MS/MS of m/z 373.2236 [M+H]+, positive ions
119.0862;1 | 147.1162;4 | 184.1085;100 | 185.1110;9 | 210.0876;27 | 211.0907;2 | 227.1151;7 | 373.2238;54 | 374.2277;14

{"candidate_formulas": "C20H28N4O3 (+0.5 ppm), C20H36O2S2 (+1.7 ppm), C16H32F3N2O2P (+2.6 ppm), C15H34F2N4S2 (-8.0 ppm); 47 CHNOPSFCl formulas within 10 ppm", "formula": "C20H28N4O3", "rdbe": "9", "smiles": "Cc1cc(C)cc(CC(C)NC(=O)N2CCC(CN3C(=O)CNC3=O)C2)c1", "name": "N-[1-(3,5-dimethylphenyl)propan-2-yl]-3-[(2,5-dioxoimidazolidin-1-yl)methyl]pyrrolidine-1-carboxamide", "instrument": "Bruker timsTOF Pro 2", "collision_energy": "20 eV", "ccs": "184.6"}
